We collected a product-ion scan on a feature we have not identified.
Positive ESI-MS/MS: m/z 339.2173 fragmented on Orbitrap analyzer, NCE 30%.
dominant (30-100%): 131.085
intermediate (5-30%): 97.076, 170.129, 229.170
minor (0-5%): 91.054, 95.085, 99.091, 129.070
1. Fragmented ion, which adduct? [M+H]+
2. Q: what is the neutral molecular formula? C20H26N4O
3. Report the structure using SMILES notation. CC(=Cc1ccccc1)CN1CCN(C)C(c2nc(C3CC3)no2)C1
4. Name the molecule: 2-(3-cyclopropyl-1,2,4-oxadiazol-5-yl)-1-methyl-4-(2-methyl-3-phenylprop-2-en-1-yl)piperazine
